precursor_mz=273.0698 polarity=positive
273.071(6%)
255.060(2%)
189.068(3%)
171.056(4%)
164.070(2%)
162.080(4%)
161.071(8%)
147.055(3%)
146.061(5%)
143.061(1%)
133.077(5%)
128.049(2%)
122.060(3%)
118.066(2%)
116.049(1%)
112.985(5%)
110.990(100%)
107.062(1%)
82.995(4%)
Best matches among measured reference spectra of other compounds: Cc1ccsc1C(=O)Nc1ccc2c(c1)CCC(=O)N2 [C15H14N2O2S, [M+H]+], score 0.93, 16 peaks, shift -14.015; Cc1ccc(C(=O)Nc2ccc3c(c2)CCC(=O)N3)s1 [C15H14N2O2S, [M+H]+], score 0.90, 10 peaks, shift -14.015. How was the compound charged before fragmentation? [M+H]+. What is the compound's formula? C14H12N2O2S. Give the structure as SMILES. O=C1CCc2cc(NC(=O)c3cccs3)ccc2N1. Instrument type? Bruker timsTOF Pro 2. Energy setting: 40 eV. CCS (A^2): 168.6.
